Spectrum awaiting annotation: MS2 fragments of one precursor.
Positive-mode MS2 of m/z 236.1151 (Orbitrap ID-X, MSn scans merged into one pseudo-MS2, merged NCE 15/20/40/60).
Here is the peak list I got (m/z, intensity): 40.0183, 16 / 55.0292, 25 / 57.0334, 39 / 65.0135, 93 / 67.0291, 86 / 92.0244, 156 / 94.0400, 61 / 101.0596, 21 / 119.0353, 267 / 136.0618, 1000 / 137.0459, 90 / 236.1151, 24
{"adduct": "[M+H]+", "fragments": "136.0618 C5H6N5+; 119.0353 C5H3N4+; 57.0334 C3H5O+", "formula": "C10H13N5O2", "groups": "alcohol, imidazole, pyrimidine", "name": "2',5'-Dideoxyadenosine", "smiles": "O1C(C)C(O)CC1n1cnc2c(N)ncnc21"}
